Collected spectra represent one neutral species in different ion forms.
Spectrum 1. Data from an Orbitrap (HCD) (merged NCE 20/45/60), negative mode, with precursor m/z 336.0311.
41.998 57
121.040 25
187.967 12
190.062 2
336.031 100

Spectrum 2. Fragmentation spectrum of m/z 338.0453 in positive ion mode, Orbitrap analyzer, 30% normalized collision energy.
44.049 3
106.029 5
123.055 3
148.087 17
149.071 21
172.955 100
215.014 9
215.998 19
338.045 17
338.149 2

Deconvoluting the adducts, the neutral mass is 337.0384 from 336.0311 as [M-H]-, 337.0380 from 338.0453 as [M+H]+.
Q: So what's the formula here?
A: C15H13Cl2N3O2
Q: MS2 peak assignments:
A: from the [M+H]+ precursor, 215.998 C9H8Cl2NO+; 215.014 C9H9Cl2N2+; 172.955 C7H3Cl2O+; 149.071 C8H9N2O+; 148.087 C8H10N3+
Q: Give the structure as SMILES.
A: O=C(NCCNC(=O)c1ccc(Cl)c(Cl)c1)c1ccncc1
Q: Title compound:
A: N-{2-[(3,4-dichlorobenzoyl)amino]ethyl}isonicotinamide
